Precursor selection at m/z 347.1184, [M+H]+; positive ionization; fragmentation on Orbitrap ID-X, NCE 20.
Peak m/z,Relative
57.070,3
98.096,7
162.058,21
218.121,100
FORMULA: C15H23ClN2O3S
PRECURSOR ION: C15H24ClN2O3S+
FRAGMENTS: 218.121 C10H20NO2S+, 162.058 C6H12NO2S+, 98.096 C6H12N+, 57.070 C4H9+
DIAGNOSTIC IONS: 57.070 = butyl cation
SMILES: CC(C)CS(=O)(=O)N1CCC(COc2ccncc2Cl)CC1
